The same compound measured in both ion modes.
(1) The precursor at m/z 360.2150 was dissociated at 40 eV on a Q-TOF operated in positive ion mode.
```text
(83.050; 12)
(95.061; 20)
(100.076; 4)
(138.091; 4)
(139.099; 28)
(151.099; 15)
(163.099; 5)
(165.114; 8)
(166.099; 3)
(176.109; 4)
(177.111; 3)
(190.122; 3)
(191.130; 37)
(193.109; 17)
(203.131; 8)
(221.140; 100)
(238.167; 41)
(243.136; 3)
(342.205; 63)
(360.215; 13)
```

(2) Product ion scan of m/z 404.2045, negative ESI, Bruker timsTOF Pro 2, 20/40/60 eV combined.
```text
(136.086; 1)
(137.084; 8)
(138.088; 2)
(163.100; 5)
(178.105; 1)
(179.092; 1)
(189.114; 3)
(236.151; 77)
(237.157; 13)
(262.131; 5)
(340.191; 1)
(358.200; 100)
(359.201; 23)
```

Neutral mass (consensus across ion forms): 359.2077 from 360.2150 as [M+H]+, 359.2063 from 404.2045 as [M+HCOO]-
Molecular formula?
C17H25N7O2
MS2 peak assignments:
from the [M+HCOO]- precursor, 358.200 C17H24N7O2-; 262.131 C12H16N5O2-; 236.151 C11H18N5O-; 163.100 C8H11N4-; 137.084 C6H9N4-
Connectivity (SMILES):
CN(C)c1cc(NC2COCCC2NC(=O)Cc2cnn(C)c2)ncn1
Proper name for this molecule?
N-[(3S,4S)-3-{[6-(dimethylamino)pyrimidin-4-yl]amino}oxan-4-yl]-2-(1-methyl-1H-pyrazol-4-yl)acetamide
